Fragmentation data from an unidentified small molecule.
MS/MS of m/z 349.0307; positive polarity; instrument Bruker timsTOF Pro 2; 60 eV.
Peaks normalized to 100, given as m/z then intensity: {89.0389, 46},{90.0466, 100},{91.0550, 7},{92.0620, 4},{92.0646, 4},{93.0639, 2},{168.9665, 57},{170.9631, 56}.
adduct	[M+H]+
fragments	168.9665 C7H6Br+, 92.0620 C7H8+, 91.0550 C7H7+, 90.0466 C7H6+, 89.0389 C7H5+
diagnostic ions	91.0550 = benzyl/tropylium
formula	C14H13BrN4O2
groups	methoxy; benzene ring; pyrazole; pyrimidine; aryl bromide
smiles	c1(Cn2cnc3c(cnn3C)c2=O)cc(Br)ccc1OC
